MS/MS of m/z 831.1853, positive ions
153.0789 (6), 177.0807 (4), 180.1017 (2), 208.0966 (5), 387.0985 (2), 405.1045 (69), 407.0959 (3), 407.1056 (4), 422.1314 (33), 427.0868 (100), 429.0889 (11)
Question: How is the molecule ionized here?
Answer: [2M+Na]+
Question: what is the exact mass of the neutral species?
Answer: 404.0966
Question: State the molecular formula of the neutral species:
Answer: C15H18F2N4O5S
Question: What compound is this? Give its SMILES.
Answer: COc1cc(NC(=O)C(C)n2nc(C(F)F)c(S(C)(=O)=O)n2)ccc1OC
Question: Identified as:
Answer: 2-[4-(difluoromethyl)-5-methanesulfonyl-2H-1,2,3-triazol-2-yl]-N-(3,4-dimethoxyphenyl)propanamide
Question: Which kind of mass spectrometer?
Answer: Bruker timsTOF Pro 2
Question: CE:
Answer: stepped 20/40/60 eV
Question: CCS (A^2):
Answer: 258.9
